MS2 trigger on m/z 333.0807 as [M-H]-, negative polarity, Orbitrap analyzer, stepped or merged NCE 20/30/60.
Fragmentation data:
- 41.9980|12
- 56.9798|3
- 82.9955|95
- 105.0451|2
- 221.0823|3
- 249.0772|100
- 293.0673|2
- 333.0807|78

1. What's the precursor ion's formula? C18H13N4OS-
2. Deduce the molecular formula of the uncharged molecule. C18H14N4OS
3. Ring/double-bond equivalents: 14
4. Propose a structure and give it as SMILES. Cc1c(-c2cccc(NC(=O)c3cccs3)c2)nc2ncccn12
